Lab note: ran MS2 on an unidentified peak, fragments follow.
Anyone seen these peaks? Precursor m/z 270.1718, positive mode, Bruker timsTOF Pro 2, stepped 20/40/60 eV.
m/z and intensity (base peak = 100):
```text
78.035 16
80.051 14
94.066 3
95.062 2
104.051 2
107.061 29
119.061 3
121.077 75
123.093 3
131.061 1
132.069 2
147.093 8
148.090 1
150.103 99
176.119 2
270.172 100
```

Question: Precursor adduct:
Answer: [M+H]+
Question: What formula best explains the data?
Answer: C15H19N5
Question: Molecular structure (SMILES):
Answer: Cc1cnc(C)c(N2CCN(c3ccccn3)CC2)n1
